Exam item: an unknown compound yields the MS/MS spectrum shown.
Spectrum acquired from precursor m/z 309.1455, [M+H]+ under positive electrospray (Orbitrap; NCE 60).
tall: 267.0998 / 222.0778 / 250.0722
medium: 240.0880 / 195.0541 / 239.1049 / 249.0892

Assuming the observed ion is [M+H]+, M is 309.1455 - 1.0073 = 308.1382 Da.
Only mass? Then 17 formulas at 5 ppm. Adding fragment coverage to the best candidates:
C12H21FN2O6 -0.5 ppm, 100%
C8H17F5N6O -0.6 ppm, 92%
C16H16N6O -1.1 ppm, 100%
C13H25FN2OS2 -3.3 ppm, 76%
Parsimony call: C16H16N6O (-1.1 ppm, RDBE 12) beats C12H21FN2O6, which covers the fragments equally but needs more heteroatom kinds.
Here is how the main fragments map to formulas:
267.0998 C13H11N6O+, loss of propene (C3H6)
250.0722 C13H8N5O+, loss of C3H9N
249.0892 C13H9N6+, loss of C3H8O
239.1049 C12H11N6+, loss of C4H6O
222.0778 C12H8N5+, loss of C4H9NO
Matched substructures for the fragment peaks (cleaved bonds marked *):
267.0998 *n1nc(-c2cc3cc(O)ccc3[nH]2)c2c(N)ncnc21
250.0722 *c1ncnc2c1c(-c1cc3cc(O)ccc3[nH]1)nn2*
249.0892 *c1ccc2[nH]c(-c3nn(*)c4ncnc(N)c34)cc2c1
So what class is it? Indoles and derivatives / Hydroxyindoles
Compound: c1(-c2cc3cc(O)ccc3[nH]2)nn(C(C)C)c2ncnc(N)c12; Formula: C16H16N6O
